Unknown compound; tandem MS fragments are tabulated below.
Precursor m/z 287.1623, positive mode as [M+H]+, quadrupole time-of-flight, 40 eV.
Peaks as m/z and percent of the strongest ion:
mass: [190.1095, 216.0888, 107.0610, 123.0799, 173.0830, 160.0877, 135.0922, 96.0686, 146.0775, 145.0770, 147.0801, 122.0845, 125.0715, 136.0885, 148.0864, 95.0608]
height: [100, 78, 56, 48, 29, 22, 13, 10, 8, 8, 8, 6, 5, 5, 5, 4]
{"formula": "C14H18N6O", "smiles": "Cc1cc(C)nc(-n2nccc2NC(=O)NC2CC2C)n1", "name": "1-[1-(4,6-dimethylpyrimidin-2-yl)-1H-pyrazol-5-yl]-3-(2-methylcyclopropyl)urea"}
